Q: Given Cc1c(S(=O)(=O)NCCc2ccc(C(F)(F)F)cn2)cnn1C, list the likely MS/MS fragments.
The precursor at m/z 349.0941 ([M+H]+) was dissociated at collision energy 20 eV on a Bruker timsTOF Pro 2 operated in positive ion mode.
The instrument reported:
# MAJOR (over 30%)
97.077 [C5H9N2+]	253.026 [C8H8F3N2O2S+]
# MODERATE (5 to 30%)
159.023	349.095 [C13H16F3N4O2S+]
# MINOR (up to 5%)
174.053 [C8H7F3N+]
CCS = 174.3
